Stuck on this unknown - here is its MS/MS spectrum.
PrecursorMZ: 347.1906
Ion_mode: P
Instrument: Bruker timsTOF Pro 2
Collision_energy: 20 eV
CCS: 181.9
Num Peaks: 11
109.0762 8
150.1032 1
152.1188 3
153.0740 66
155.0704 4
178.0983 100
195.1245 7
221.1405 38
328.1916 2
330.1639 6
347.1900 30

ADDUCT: [M+H]+
NEUTRAL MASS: 346.1827
PRECURSOR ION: C18H27N4OS+
FORMULA: C18H26N4OS
RDBE: 8
GROUPS: urea; thiophene; pyrazole
SMILES: C(C)(NC(=O)N1CCCc2c(cnn2C)C1)c1cc(C)c(CC)s1
